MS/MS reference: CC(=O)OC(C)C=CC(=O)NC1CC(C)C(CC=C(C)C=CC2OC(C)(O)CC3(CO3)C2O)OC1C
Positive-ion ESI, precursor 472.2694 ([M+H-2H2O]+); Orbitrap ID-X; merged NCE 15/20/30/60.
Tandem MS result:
(43.018, 19)  (55.054, 24)  (69.070, 15)  (81.034, 24)  (95.049, 14)  (98.060, 57)  (99.044, 42)  (105.070, 17)  (110.096, 32)  (126.091, 15)  (128.107, 30)  (131.086, 13)  (154.086, 54)  (195.117, 14)  (208.133, 13)  (268.154, 19)  (297.185, 20)  (394.238, 22)  (412.248, 100)  (472.270, 14)
